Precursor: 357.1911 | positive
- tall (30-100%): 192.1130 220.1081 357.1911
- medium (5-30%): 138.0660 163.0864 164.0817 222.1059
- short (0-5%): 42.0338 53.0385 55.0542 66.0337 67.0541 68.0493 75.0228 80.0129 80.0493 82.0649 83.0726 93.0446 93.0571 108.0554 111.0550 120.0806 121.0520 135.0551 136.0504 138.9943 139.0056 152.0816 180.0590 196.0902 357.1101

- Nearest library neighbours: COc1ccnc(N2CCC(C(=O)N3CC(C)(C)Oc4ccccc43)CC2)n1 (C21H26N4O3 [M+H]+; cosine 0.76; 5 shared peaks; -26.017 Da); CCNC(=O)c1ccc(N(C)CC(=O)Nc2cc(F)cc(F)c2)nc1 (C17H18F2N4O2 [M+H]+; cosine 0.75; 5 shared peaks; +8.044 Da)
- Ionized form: [M+H]+
- From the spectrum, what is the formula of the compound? C19H24N4O3
- How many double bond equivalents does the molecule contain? 10
- Deduced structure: COc1ccc(C)cc1NC(=O)C1CCCN(c2ccc(=O)n(C)n2)C1
- Instrument: Orbitrap ID-X, MSn scans merged into one pseudo-MS2
- Collision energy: merged NCE 20/30/40/45/60
